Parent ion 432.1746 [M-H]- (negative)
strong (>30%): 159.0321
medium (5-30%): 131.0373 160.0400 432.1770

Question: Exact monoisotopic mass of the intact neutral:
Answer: 433.1824
Question: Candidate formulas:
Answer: C13H27F3N7O4P (+1.0 ppm), C25H27N3O2S (-1.2 ppm), C25H24F5N (-2.3 ppm), C19H32ClF4NOS (-2.4 ppm), C18H29F5NO3P (+3.1 ppm); 76 CHNOPSFCl formulas within 5 ppm
Question: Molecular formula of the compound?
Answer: C25H27N3O2S
Question: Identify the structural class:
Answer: Organoheterocyclic compounds > Diazinanes > Piperazines
Question: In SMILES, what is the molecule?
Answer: O=c1ccc2ccc(OCCCCN3CCN(c4cccc5sccc45)CC3)cc2[nH]1
Question: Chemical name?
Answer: Brexpiprazole
Question: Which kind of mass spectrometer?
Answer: Orbitrap ID-X
Question: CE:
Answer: NCE 45%
